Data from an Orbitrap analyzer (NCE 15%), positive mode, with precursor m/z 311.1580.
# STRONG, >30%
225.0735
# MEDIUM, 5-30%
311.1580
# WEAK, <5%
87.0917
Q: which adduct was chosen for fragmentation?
[M+H]+
Possible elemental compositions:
C14H25F2O3P (-0.7 ppm), C19H22N2S (+1.1 ppm), C18H24ClFO (+2.4 ppm), C18H27ClS (-4.8 ppm); 14 CHNOPSFCl formulas within 5 ppm
Top-ranked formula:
C19H22N2S
Major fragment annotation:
225.0735 C15H13S+
How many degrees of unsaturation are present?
10
Annotation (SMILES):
Cc1cccc2c1Sc1ccccc1CC2N1CCNCC1
